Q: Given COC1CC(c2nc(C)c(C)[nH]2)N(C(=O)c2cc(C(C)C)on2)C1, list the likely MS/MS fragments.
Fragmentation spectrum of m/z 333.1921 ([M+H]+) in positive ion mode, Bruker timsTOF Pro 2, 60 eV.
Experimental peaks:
Tall at m/z 138.055 [C7H8NO2+]	147.092 [C9H11N2+].
Medium at m/z 70.065 [C4H8N+]	78.034 [C5H4N+]	123.092 [C7H11N2+]	131.060 [C8H7N2+]	132.068 [C8H8N2+]	134.084 [C8H10N2+]	135.091 [C8H11N2+]	146.084 [C9H10N2+]	151.087 [C8H11N2O+]	190.098 [C10H12N3O+].
Short at m/z 94.065 [C6H8N+]	95.060 [C5H7N2+]	97.076 [C5H9N2+]	145.076 [C9H9N2+].
CCS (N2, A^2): 186.5
